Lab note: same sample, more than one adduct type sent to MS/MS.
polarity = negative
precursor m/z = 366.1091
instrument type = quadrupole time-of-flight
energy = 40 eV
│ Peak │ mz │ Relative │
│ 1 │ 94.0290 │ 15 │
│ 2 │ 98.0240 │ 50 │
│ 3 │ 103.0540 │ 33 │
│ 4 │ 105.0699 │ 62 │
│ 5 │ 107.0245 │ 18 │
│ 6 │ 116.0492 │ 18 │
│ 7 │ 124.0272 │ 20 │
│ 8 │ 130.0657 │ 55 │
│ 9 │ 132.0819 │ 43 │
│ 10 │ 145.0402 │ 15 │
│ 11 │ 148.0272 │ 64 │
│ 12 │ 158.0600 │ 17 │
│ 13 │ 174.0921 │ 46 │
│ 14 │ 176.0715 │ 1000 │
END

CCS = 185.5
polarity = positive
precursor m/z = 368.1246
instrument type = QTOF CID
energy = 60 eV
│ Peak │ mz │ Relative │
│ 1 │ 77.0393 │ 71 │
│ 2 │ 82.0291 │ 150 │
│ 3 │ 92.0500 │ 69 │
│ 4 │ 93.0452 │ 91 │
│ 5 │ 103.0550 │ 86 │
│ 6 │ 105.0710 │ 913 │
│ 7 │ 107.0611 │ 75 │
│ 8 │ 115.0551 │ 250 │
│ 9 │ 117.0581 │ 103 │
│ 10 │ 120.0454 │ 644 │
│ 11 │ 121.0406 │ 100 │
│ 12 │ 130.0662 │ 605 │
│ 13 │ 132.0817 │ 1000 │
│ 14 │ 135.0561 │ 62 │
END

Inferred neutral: 367.1164 from 366.1091 as [M-H]-; 367.1173 from 368.1246 as [M+H]+
Which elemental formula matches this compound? C19H17N3O5
Annotate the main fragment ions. from the [M-H]- precursor, 176.0715 C10H10NO2-, 174.0921 C11H12NO-, 130.0657 C9H8N-, 105.0699 C8H9-, 98.0240 C4H4NO2-
Which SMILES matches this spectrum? O=C(O)C1Cc2ccccc2CN1C(=O)CCc1nc(-c2ccco2)no1
